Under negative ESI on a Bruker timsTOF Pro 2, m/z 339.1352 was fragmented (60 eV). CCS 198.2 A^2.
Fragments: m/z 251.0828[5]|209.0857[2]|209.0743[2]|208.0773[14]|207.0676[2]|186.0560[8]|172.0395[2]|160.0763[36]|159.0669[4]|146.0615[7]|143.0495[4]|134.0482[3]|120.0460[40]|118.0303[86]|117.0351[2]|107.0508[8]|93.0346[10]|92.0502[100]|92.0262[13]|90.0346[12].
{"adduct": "[M-H]-", "candidate_formulas": "C11H22ClFN6O3 (-0.3 ppm), C19H20N2O4 (+0.5 ppm), C9H18F2N8O4 (+1.7 ppm), C15H24F3O3P (+2.8 ppm), C14H26FO6P (-7.7 ppm); 64 CHNOPSFCl formulas within 10 ppm", "formula": "C19H20N2O4", "groups": "carboxylic acid; amide; methoxy; benzene ring; pyridine", "smiles": "COc1ccc(C(NC(=O)c2ccc(C(=O)O)c(C)n2)C2CC2)cc1"}
